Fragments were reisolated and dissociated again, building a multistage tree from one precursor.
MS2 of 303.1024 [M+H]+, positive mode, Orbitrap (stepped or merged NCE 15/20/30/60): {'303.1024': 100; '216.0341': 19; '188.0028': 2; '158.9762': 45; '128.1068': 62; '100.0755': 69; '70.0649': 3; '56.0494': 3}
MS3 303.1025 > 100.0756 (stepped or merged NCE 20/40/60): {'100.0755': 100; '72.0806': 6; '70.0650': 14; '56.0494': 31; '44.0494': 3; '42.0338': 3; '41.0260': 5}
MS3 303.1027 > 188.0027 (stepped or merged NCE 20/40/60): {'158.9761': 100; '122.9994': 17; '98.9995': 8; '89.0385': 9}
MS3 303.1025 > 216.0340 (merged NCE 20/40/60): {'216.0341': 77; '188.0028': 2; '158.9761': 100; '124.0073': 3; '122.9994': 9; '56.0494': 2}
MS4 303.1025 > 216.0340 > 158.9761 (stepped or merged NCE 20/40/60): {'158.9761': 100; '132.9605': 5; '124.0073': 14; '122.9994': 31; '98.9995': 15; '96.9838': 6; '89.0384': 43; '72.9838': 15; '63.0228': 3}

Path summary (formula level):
C14H21Cl2N2O+ -(C9H11Cl2N)-> C5H10NO+
C14H21Cl2N2O+ -(C6H13NO)-> C8H8Cl2N+
C14H21Cl2N2O+ -(C4H9NO)-> C10H12Cl2N+ -(C3H7N)-> C7H5Cl2+
Q: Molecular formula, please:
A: C14H20Cl2N2O
Q: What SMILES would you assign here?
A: Clc1cccc(Cl)c1CNCCCN1CCOCC1
Q: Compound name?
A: N-(2,6-dichlorobenzyl)-3-(morpholin-4-yl)propan-1-amine
